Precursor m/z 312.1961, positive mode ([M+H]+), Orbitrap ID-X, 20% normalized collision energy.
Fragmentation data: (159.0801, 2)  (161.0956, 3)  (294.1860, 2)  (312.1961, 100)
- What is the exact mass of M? 311.1885
- Candidate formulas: C11H27FN5O2P (+0.6 ppm), C20H25NO2 (+0.9 ppm), C10H26FN7OS (-4.9 ppm); 11 CHNOPSFCl formulas within 5 ppm
- What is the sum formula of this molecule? C20H25NO2
- Propose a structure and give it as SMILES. C1CC2(C)C(CCC2(O)CC#N)C2CCC3=CC(=O)CCC3=C12
- Give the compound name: Dienogest
